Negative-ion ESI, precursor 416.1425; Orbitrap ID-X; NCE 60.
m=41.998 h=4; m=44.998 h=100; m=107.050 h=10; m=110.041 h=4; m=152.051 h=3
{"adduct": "[M+HCOO]-", "formula": "C20H19F2N3O2", "precursor_ion": "C21H20F2N3O4-", "fragments": "152.051 C8H7FNO-; 110.041 C6H5FN-; 41.998 CNO-", "diagnostic_ions": "41.998 = cyanate", "smiles": "O=C(NC1CCN(c2ccccc2F)C1=O)N1CCc2cc(F)ccc2C1", "name": "6-fluoro-N-[1-(2-fluorophenyl)-2-oxopyrrolidin-3-yl]-1,2,3,4-tetrahydroisoquinoline-2-carboxamide"}
